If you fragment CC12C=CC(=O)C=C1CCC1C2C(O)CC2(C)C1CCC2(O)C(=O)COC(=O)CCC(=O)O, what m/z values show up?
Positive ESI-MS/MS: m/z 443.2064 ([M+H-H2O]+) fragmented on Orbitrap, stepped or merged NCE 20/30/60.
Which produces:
mz: [55.018,73.028,91.054,101.023,105.070,119.085,121.065,135.081,145.101,147.081,171.081,173.096,223.112,237.128,239.144,265.159,279.176,289.160,307.170,325.180]
intensity: [21,26,19,64,15,22,49,24,15,100,40,36,26,21,17,21,20,25,33,17]
